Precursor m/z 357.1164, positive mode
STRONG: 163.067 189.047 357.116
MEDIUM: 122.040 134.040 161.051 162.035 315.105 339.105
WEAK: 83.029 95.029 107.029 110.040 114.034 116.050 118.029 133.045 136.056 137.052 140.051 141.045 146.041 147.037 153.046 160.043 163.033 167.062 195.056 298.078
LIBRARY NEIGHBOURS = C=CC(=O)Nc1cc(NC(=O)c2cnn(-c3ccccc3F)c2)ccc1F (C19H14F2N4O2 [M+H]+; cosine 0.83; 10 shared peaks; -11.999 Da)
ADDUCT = [M+H]+
NEUTRAL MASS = 356.1085
CANDIDATE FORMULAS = C10H21N4O8P (-1.6 ppm), C18H14F2N4O2 (+1.8 ppm), C18H22F2OS2 (+3.1 ppm), C10H18F6N4OS (-4.0 ppm), C14H10F2N10 (+9.3 ppm); 107 CHNOPSFCl formulas within 10 ppm
FORMULA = C18H14F2N4O2
FRAGMENTS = 339.105 C18H13F2N4O+; 315.105 C16H13F2N4O+; 161.051 C9H6FN2+; 141.045 C9H5N2+; 134.040 C8H5FN+; 122.040 C7H5FN+; 116.050 C8H6N+; 95.029 C6H4F+
SMILES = CC(=O)Nc1cc(NC(=O)c2cnn(-c3ccccc3F)c2)ccc1F
INSTRUMENT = Bruker timsTOF Pro 2
COLLISION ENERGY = stepped 20/40/60 eV
CCS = 186.0
